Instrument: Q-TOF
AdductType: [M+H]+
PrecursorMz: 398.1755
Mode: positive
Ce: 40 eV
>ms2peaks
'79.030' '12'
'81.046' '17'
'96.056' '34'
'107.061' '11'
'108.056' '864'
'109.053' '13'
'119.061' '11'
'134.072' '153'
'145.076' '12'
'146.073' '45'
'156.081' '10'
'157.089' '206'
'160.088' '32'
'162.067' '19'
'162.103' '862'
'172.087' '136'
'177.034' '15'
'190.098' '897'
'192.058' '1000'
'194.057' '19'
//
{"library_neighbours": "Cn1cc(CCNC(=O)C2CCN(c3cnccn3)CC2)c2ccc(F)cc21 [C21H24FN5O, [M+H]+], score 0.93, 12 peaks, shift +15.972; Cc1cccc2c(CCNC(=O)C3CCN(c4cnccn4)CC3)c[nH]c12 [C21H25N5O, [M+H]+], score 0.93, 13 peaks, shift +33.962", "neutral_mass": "397.1669", "formula": "C21H24ClN5O", "fragments": "192.058 C11H11ClN+, 190.098 C10H12N3O+, 108.056 C5H6N3+", "groups": "amide, benzene ring, indole, piperidine, aryl chloride", "smiles": "C1CN(c2cnccn2)CCC1C(=O)NCCc1cn(C)c2cc(Cl)ccc12"}
